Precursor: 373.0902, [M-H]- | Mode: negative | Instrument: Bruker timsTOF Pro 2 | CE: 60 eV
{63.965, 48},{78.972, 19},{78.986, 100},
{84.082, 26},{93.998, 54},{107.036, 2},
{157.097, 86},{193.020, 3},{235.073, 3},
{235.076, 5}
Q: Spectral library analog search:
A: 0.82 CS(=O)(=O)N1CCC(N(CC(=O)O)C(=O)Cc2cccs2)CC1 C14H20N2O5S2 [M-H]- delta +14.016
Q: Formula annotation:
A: C15H22N2O5S2
Q: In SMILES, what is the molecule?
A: CC(C(=O)N(CC(=O)O)C1CCN(S(C)(=O)=O)CC1)c1cccs1
Q: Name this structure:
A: 2-[N-(1-methanesulfonylpiperidin-4-yl)-2-(thiophen-2-yl)propanamido]acetic acid
